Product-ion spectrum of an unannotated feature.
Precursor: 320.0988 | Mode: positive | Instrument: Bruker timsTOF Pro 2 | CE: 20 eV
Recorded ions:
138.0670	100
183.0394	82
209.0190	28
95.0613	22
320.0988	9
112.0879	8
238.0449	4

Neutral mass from [M+H]+: 320.0988 - 1.0073 = 319.0915 Da.
10 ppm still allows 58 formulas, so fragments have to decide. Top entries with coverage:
C11H15F2N5O2S +0.2 ppm, 100%
C13H13N5O5 -0.5 ppm, 100%
C14H14FN5OS +3.8 ppm, 100%
C14H9N9O -4.6 ppm, 100%
Equally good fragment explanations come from C14H14FN5OS and C13H13N5O5. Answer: C14H14FN5OS, with +3.8 ppm error and RDBE 10.
So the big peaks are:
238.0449 C10H9FN3OS+, loss of C4H6N2
209.0190 C9H6FN2OS+, loss of C5H9N3
183.0394 C8H8FN2S+, loss of C6H7N3O
138.0670 C6H8N3O+, loss of C8H7FN2S
112.0879 C5H10N3+, loss of C9H5FN2OS
Structure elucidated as Cc1cc2sc(NC(=O)NCc3ccnn3C)nc2cc1F; its formula is C14H14FN5OS.
